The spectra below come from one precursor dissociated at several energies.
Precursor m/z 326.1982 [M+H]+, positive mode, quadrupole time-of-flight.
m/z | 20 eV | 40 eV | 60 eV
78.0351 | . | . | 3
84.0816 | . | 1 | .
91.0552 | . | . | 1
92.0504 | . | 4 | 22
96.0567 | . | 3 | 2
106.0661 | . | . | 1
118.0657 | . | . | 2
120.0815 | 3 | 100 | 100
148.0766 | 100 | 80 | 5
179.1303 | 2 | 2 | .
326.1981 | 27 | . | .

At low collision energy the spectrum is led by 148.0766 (C9H10NO+); at high energy, 120.0815 (C8H10N+) takes over.
1. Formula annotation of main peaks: 148.0766 C9H10NO+, 120.0815 C8H10N+, 92.0504 C6H6N+
2. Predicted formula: C18H23N5O
3. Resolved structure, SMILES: C1(Nc2cccnn2)CCN(C(=O)CCCc2ccccn2)CC1
